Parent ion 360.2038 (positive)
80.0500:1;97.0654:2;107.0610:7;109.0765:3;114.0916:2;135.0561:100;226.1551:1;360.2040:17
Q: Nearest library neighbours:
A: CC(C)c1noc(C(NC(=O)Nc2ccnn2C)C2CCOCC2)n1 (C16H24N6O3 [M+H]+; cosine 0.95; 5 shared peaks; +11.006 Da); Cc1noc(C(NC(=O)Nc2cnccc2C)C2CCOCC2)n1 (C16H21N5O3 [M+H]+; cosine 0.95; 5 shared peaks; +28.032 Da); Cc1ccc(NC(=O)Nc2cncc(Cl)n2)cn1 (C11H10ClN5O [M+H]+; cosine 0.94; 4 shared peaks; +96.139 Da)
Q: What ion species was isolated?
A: [M+H]+
Q: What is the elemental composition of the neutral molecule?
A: C18H25N5O3
Q: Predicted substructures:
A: urea, pyridine
Q: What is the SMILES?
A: Cc1ccncc1NC(=O)NC(c1nc(C(C)C)no1)C1CCOCC1
Q: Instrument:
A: Bruker timsTOF Pro 2
Q: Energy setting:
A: 20/40/60 eV combined
Q: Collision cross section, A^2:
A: 194.3
